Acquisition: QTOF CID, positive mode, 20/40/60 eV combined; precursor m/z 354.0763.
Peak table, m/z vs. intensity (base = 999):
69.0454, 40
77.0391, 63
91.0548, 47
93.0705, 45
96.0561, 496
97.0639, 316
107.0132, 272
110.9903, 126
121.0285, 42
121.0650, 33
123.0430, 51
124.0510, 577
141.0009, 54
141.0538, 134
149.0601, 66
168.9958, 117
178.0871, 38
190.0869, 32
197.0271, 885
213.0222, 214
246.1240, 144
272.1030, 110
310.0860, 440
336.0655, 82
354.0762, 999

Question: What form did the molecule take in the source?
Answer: [M+H]+
Question: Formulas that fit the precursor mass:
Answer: C14H15N3O6S (+2.5 ppm), C10H14F2N5O5P (-2.9 ppm), C15H8FN7O3 (+5.0 ppm), C9H19Cl2F2N5OS (+9.9 ppm); 120 CHNOPSFCl formulas within 10 ppm
Question: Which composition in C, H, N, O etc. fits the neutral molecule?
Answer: C14H15N3O6S
Question: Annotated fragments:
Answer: 310.0860 C13H16N3O4S+; 197.0271 C9H9O3S+; 124.0510 C5H6N3O+; 107.0132 C6H3O2+; 96.0561 C4H6N3+
Question: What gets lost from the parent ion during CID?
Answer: CO2 (carbon dioxide) to 310.0860
Question: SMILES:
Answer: Cn1ncc(NS(=O)(=O)c2cccc3c2OCCCO3)c1C(=O)O
